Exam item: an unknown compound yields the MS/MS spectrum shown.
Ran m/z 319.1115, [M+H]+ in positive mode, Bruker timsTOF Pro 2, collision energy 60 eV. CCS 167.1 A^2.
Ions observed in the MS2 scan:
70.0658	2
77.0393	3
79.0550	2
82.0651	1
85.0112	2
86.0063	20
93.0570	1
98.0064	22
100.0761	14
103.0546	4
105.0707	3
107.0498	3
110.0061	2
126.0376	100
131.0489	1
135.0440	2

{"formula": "C16H18N2O3S", "smiles": "CC(C)(NC(=O)CCc1ccc(C(=O)O)cc1)c1nccs1"}
